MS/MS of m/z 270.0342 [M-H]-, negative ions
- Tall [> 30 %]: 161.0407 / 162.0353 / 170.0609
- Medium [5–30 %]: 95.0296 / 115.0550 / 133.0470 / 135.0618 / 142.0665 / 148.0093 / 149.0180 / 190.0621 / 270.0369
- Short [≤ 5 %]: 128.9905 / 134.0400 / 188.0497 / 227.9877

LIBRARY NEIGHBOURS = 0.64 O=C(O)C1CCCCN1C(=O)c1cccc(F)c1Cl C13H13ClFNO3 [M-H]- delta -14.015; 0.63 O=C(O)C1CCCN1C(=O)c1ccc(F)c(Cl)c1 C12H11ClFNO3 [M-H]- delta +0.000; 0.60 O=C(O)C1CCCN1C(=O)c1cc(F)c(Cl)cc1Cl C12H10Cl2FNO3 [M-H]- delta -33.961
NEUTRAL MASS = 271.0411
CANDIDATE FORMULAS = C12H11ClFNO3 (+1.2 ppm), C7H14ClN3O4S (+7.8 ppm), C10H8ClF2N5 (-7.9 ppm); 32 CHNOPSFCl formulas within 10 ppm
FORMULA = C12H11ClFNO3
FRAGMENTS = 170.0609 C11H8NO-, 161.0407 C10H6FO-, 134.0400 C8H5FN-, 128.9905 C6H3ClF-, 95.0296 C6H4F-
GROUPS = carboxylic acid; amide; benzene ring; pyrrolidine; aryl fluoride; aryl chloride
SMILES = O=C(O)C1CCCN1C(=O)c1cccc(F)c1Cl
NAME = (2R)-1-(2-chloro-3-fluorobenzoyl)pyrrolidine-2-carboxylic acid
INSTRUMENT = Bruker timsTOF Pro 2
COLLISION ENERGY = 40 eV
CCS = 157.1
